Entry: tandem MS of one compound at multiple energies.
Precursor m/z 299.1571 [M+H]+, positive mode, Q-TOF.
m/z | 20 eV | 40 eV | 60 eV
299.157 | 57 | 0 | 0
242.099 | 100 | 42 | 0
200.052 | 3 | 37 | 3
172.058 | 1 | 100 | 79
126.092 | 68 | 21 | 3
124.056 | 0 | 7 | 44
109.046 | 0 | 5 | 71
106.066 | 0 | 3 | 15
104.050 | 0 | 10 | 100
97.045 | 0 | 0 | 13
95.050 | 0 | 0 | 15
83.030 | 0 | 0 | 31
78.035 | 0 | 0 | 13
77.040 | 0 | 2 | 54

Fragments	242.099 C12H14F2NO2+, 200.052 C9H8F2NO2+, 172.058 C8H8F2NO+, 126.092 C7H12NO+, 95.050 C6H7O+
Formula	C15H20F2N2O2
Smiles	CCC1NCCC1C(=O)Nc1ccc(C)c(OC(F)F)c1
Name	N-[3-(difluoromethoxy)-4-methylphenyl]-2-ethylpyrrolidine-3-carboxamide
